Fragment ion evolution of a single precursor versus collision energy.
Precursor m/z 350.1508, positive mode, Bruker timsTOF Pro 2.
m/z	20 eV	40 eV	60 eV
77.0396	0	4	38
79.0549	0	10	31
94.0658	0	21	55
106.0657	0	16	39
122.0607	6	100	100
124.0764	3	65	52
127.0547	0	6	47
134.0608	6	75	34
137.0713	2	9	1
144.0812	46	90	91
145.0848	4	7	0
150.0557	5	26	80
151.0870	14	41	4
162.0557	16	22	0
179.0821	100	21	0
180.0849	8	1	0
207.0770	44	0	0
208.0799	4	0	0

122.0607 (C7H8NO+) becomes the base peak at high energy, while 179.0821 (C9H11N2O2+) holds that role at low energy.
ADDUCT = [M+H]+
FRAGMENTS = 207.0770 C10H11N2O3+; 179.0821 C9H11N2O2+; 162.0557 C9H8NO2+; 151.0870 C8H11N2O+; 150.0557 C8H8NO2+; 144.0812 C10H10N+; 134.0608 C8H8NO+; 127.0547 C10H7+
FORMULA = C20H19N3O3
SMILES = O=C(CNC(=O)c1noc2c1CCCC2)Nc1cccc2ccccc12
